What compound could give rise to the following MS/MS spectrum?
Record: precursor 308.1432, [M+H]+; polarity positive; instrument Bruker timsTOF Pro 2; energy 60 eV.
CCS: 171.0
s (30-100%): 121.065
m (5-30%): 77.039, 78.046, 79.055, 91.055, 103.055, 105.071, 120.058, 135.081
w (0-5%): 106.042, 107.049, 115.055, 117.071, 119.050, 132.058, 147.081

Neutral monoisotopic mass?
307.1354
For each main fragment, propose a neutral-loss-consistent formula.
121.065 C8H9O+; 105.071 C8H9+; 103.055 C8H7+; 91.055 C7H7+; 77.039 C6H5+
Diagnostic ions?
91.055 = benzyl/tropylium; 77.039 = phenyl
What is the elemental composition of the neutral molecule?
C15H21N3O2S
Q: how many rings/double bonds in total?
7
Structure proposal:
COc1ccc(C(CCO)Nc2nc(C(C)C)ns2)cc1
